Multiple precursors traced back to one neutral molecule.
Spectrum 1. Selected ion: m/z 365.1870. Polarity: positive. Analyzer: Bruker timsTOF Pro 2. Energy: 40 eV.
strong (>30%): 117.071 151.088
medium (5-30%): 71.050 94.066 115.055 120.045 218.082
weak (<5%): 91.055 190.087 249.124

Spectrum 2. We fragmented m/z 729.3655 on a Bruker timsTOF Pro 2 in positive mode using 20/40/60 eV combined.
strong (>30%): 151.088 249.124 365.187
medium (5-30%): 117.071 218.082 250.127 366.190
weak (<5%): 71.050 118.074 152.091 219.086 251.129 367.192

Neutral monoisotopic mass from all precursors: 364.1797 from 365.1870 as [M+H]+, 364.1791 from 729.3655 as [2M+H]+.
Which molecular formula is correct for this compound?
C22H24N2O3
Annotate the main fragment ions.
from the [2M+H]+ precursor, 365.187 C22H25N2O3+; 249.124 C13H17N2O3+; 218.082 C12H12NO3+; 151.088 C8H11N2O+; 117.071 C9H9+
What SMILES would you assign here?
CN(C(=O)c1cccc(NC(=O)C2CCCO2)c1)C1CCc2ccccc21
